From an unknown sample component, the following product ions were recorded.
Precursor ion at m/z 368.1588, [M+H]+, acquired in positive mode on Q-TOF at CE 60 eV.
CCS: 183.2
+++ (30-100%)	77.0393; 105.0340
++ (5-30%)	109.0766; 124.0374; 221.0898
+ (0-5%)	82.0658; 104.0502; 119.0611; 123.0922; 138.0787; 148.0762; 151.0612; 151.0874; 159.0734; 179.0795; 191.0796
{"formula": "C18H20F3N3O2", "name": "4-benzoyl-3-[3,5-dimethyl-1-(2,2,2-trifluoroethyl)-1H-pyrazol-4-yl]morpholine", "smiles": "Cc1nn(CC(F)(F)F)c(C)c1C1COCCN1C(=O)c1ccccc1"}
